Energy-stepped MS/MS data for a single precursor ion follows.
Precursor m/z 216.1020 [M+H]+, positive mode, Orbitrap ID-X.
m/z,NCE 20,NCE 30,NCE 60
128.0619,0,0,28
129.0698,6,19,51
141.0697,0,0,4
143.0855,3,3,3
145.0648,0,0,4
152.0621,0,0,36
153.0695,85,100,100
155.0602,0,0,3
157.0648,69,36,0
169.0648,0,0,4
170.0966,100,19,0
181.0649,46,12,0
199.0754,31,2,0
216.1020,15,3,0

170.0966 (C12H12N+) is most intense at low collision energy but is overtaken by 153.0695 (C12H9+) at high collision energy.
Give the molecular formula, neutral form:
C13H13NO2
Compound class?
Benzenoids > Naphthalenes
Identify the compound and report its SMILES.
NC(Cc1cccc2ccccc12)C(=O)O
